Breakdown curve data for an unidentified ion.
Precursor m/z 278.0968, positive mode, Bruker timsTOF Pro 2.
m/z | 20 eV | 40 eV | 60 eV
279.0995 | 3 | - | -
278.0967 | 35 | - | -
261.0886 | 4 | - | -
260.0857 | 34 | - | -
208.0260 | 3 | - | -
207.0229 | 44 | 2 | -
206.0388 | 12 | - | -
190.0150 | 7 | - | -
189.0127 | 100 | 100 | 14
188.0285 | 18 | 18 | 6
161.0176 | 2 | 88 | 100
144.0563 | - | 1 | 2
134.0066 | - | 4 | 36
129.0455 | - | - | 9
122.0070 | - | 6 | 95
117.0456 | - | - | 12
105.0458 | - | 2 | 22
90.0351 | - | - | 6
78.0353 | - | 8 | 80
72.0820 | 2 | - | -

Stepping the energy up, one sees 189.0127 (C9H5N2OS+) lose its lead to 161.0176 (C8H5N2S+).
Adduct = [M+H]+
Formula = C13H15N3O2S
Smiles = CCC(CO)NC(=O)c1csc(-c2ccccn2)n1
